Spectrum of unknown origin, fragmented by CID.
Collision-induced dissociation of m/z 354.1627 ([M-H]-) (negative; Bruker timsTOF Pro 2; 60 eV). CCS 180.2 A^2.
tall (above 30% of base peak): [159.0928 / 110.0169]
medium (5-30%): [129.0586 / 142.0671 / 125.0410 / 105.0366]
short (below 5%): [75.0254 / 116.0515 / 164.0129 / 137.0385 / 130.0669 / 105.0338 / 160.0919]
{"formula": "C20H22FN3O2", "smiles": "COc1ccc(C(C)NC(=O)NCCc2c[nH]c3ccccc23)cc1F", "name": "1-[1-(3-fluoro-4-methoxyphenyl)ethyl]-3-[2-(1H-indol-3-yl)ethyl]urea"}
